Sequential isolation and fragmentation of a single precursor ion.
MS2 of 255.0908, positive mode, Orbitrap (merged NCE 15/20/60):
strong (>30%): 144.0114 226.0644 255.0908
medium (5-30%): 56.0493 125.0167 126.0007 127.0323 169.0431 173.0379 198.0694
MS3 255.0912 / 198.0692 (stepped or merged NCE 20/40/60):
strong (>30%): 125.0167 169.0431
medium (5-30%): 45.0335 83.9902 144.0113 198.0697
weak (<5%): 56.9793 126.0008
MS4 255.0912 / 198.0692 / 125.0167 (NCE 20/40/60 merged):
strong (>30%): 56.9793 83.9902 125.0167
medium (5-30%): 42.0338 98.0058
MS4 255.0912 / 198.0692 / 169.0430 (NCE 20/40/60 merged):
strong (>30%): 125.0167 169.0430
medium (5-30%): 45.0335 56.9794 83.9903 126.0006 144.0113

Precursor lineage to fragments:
C10H15N4O2S+, minus C2H3NO gives C8H12N3OS+, minus C3H7NO gives C5H5N2S+
C10H15N4O2S+, minus C2H3NO gives C8H12N3OS+, minus CH3N gives C7H9N2OS+
Question: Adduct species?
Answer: [M+H]+
Question: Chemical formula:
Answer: C10H14N4O2S
Question: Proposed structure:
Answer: C(N)Cc1nc(C(=O)N2CCNC(=O)C2)cs1
